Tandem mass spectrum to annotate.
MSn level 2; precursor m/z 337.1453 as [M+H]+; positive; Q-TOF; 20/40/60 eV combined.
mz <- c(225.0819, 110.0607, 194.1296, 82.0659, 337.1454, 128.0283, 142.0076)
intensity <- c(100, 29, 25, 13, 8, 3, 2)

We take [M+H]+, so the intact neutral weighs 337.1453 - 1.0073 = 336.1380 Da.
Of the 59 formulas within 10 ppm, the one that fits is C14H20N6O2S (+3.5 ppm, RDBE 8).
MS2 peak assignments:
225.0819 C9H13N4OS+, loss of C5H8N2O
194.1296 C10H16N3O+, loss of C4H5N3OS
128.0283 C4H6N3S+, loss of C10H15N3O2
110.0607 C6H8NO+, loss of C8H13N5OS
82.0659 C5H8N+, loss of C9H13N5O2S
The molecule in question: N-(5-methyl-1,3,4-thiadiazol-2-yl)-2-{2-[5-(propan-2-yl)-1,2,4-oxadiazol-3-yl]pyrrolidin-1-yl}acetamide (C14H20N6O2S), SMILES Cc1nnc(NC(=O)CN2CCCC2c2noc(C(C)C)n2)s1.
